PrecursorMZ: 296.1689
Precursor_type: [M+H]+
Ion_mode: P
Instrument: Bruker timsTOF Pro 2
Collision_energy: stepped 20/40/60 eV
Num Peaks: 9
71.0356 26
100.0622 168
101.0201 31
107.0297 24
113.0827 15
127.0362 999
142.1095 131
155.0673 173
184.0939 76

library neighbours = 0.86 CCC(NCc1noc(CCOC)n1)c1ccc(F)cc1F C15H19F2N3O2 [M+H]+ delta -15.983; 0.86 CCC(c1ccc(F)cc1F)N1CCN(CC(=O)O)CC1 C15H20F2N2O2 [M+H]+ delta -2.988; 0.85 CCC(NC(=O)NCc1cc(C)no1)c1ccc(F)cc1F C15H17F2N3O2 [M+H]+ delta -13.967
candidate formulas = C14H19F2N5 (+2.6 ppm), C12H25NO7 (-5.0 ppm), C13H23F2NO4 (+7.1 ppm), C9H22FN7OS (+8.7 ppm); 14 CHNOPSFCl formulas within 10 ppm
formula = C14H19F2N5
precursor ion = C14H20F2N5+
smiles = CCC(NCc1nnnn1C(C)C)c1cc(F)ccc1F
